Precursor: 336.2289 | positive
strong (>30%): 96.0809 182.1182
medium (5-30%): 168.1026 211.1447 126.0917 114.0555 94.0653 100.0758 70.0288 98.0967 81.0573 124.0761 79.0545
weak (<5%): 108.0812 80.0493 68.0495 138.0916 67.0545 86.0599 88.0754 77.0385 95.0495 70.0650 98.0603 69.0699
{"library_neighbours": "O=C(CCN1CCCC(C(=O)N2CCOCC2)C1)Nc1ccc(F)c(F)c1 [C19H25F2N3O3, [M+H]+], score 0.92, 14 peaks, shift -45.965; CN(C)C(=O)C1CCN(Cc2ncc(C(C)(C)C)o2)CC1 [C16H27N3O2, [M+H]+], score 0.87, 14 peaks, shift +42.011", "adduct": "[M+H]+", "formula": "C18H29N3O3", "fragments": "182.1182 C10H16NO2+; 168.1026 C9H14NO2+; 96.0809 C6H10N+", "diagnostic_ions": "100.0758 = methylene-morpholinium", "smiles": "CC(C)(C)c1cnc(CN2CCC(C(=O)N3CCOCC3)CC2)o1", "instrument": "Bruker timsTOF Pro 2", "collision_energy": "60 eV", "ccs": "188.7"}
